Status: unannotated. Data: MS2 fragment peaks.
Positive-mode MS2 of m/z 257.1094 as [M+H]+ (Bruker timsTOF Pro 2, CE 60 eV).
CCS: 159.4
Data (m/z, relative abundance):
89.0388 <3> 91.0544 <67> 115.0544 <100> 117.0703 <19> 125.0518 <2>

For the [M+H]+ case the neutral comes to 257.1094 - 1.0073 = 256.1021 Da.
Formula: C15H13FN2O, +3.6 ppm, RDBE 10 (one of 19 candidates at 10 ppm).
Product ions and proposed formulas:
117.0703 C9H9+, loss of C6H5FN2O
115.0544 C9H7+, loss of C6H7FN2O
91.0544 C7H7+, loss of C8H7FN2O
The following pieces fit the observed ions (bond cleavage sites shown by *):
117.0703 *C1(c2ccccc2)CC1
115.0544 *C1(c2ccccc2)CC1
Structure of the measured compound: N-(3-fluoropyridin-4-yl)-1-phenylcyclopropane-1-carboxamide, C15H13FN2O, O=C(Nc1ccncc1F)C1(c2ccccc2)CC1.
